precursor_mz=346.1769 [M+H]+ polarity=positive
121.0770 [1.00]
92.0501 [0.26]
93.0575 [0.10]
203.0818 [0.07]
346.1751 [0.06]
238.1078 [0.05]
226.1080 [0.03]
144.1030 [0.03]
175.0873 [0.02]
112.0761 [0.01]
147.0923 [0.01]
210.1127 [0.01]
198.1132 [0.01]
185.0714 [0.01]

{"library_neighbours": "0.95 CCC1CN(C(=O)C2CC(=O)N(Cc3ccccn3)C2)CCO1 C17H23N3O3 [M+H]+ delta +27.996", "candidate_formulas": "C18H23N3O4 (+2.2 ppm), C18H23F4NO (-5.7 ppm), C18H26ClF2NO (+7.3 ppm); 47 CHNOPSFCl formulas within 10 ppm", "formula": "C18H23N3O4", "fragments": "238.1078 C12H16NO4+, 203.0818 C11H11N2O2+, 121.0770 C7H9N2+, 93.0575 C6H7N+, 92.0501 C6H6N+", "rdbe": "9", "groups": "ester; amide; lactam; methoxy; pyridine; piperidine", "smiles": "COC(=O)C1CCN(C(=O)C2CC(=O)N(Cc3ccccn3)C2)CC1", "instrument": "Bruker timsTOF Pro 2", "collision_energy": "40 eV", "ccs": "184.3"}
